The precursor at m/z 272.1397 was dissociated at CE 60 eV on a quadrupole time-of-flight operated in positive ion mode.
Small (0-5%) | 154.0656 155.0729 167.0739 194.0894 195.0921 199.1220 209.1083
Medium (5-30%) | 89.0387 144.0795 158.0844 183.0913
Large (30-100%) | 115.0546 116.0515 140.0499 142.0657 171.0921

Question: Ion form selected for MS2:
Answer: [M+H]+
Question: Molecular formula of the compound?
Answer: C15H17N3O2
Question: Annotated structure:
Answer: Cc1cc2ccccc2nc1N1CCC(O)(C(N)=O)C1
